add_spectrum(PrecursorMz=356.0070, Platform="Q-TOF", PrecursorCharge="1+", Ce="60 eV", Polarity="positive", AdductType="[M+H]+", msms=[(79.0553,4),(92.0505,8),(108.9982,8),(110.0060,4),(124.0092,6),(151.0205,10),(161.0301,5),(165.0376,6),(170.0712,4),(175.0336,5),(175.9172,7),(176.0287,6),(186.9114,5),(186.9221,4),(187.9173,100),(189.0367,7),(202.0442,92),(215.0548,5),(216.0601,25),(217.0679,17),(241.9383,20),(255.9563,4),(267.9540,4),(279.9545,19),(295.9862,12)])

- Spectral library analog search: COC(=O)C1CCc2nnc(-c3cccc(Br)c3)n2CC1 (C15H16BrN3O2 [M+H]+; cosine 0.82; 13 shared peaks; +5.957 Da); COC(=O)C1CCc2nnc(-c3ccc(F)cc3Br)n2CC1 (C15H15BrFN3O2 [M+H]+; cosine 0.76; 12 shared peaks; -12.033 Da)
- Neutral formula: C13H14BrN3O2S
- Candidate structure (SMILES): COC(=O)C1CCc2nnc(-c3ccc(Br)s3)n2CC1
